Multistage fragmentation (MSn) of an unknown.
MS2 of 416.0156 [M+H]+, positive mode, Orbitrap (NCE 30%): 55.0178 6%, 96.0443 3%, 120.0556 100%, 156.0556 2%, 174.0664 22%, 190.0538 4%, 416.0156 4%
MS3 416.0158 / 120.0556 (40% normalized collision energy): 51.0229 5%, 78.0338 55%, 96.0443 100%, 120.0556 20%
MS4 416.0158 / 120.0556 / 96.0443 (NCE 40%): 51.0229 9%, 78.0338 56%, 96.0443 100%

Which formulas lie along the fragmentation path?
C17H12BrFN5O2+, minus C11H6BrFN2O2 gives C6H6N3+
{"formula": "C17H11BrFN5O2", "smiles": "Fc1ccc(Br)cc1-c1noc(CCc2nc(-c3ccccn3)no2)n1"}
